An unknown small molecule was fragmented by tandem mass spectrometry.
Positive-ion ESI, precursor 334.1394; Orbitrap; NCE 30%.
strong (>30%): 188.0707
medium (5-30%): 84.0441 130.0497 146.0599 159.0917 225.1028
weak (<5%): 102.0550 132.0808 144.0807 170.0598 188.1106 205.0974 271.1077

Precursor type [M+H]+; M(neutral) = 334.1394 - 1.0073 = 333.1321 Da.
Only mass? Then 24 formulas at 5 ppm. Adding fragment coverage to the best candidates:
C14H21F2N3O2S -0.4 ppm, 29%
C16H19N3O5 -1.0 ppm, 99%
C8H21ClFN7O4 -1.9 ppm, 75%
C10H20N7O4P +2.1 ppm, 99%
C17H20FN3OS +3.0 ppm, 27%
Fragment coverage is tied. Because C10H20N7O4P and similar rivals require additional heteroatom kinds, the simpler C16H19N3O5 is chosen (-1.0 ppm; RDBE 9).
Product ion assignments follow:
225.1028 C14H13N2O+, loss of C2H7NO4
188.0707 C11H10NO2+, loss of C5H10N2O3
159.0917 C10H11N2+, loss of C6H9NO5; tryptophan immonium
130.0497 C5H8NO3+, loss of C11H12N2O2
84.0441 C4H6NO+, loss of C12H14N2O4
Cleaved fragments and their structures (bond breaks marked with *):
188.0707 *C(Cc1c[nH]c2ccccc12)C(=O)O
159.0917 *NC(*)Cc1c[nH]c2ccccc12
130.0497 *C(=O)CCC(N)C(=O)O
Compound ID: Bestim; molecular formula C16H19N3O5; SMILES NC(CCC(=O)NC(Cc1c[nH]c2ccccc12)C(=O)O)C(=O)O
Compound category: Organic acids and derivatives > Carboxylic acids and derivatives > Amino acids, peptides, and analogues
